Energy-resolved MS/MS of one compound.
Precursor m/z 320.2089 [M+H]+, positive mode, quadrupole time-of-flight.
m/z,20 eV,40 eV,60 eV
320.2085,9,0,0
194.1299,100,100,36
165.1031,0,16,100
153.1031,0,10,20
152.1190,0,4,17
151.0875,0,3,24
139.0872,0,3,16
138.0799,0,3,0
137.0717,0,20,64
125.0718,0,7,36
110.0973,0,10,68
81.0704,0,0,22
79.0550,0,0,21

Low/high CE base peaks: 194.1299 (C10H16N3O+) / 165.1031 (C9H13N2O+).
Question: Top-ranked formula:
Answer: C16H25N5O2
Question: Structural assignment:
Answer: Cc1nnc(C2CCCN(Cc3nc(CC(C)C)no3)C2C)o1
